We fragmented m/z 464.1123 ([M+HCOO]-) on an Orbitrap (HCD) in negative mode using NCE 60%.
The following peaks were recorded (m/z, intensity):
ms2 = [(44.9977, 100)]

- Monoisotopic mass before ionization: 419.1137
- Give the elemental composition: C20H22FN3O2S2
- Contained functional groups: amide, alcohol, benzene ring, pyrrolidine, thiophene, thiazole, aryl fluoride
- Which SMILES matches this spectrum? CCN(CC)c1nc2sc(C(=O)N3CCC(O)(c4ccc(F)cc4)C3)cc2s1
